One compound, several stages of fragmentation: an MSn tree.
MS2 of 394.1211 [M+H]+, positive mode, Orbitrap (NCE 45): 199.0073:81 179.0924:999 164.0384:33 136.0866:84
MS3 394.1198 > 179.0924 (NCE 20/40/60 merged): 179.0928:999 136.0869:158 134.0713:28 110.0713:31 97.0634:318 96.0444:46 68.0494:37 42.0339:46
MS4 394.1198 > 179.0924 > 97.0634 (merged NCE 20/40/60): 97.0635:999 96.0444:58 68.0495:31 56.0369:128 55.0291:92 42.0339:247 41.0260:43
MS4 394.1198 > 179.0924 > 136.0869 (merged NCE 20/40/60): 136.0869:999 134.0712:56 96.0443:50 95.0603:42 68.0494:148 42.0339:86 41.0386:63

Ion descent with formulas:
C18H22Cl2N5O+ -(C10H11Cl2N)-> C8H11N4O+ -(C4H4NO)-> C4H7N3+
C18H22Cl2N5O+ -(C10H11Cl2N)-> C8H11N4O+ -(CHNO)-> C7H10N3+
1. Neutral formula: C18H21Cl2N5O
2. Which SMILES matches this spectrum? Cc1nc2n(n1)CC(NC(=O)N1CCCC1c1ccc(Cl)c(Cl)c1)CC2
